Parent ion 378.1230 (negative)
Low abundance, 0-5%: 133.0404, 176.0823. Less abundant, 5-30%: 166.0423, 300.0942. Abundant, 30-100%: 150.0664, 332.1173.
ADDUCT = [M+HCOO]-
FORMULA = C17H20ClN3O2
FRAGMENTS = 332.1173 C17H19ClN3O2-, 176.0823 C9H10N3O-, 166.0423 C9H9ClN-, 150.0664 C7H8N3O-, 133.0404 C7H5N2O-
GROUPS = methoxy; urea; benzene ring; pyridine; aryl chloride
SMILES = COC(c1ccc(Cl)cc1)C(C)NC(=O)NCc1ccncc1
NAME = 1-[1-(4-chlorophenyl)-1-methoxypropan-2-yl]-3-[(pyridin-4-yl)methyl]urea
INSTRUMENT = Bruker timsTOF Pro 2
COLLISION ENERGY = 20 eV
CCS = 190.5
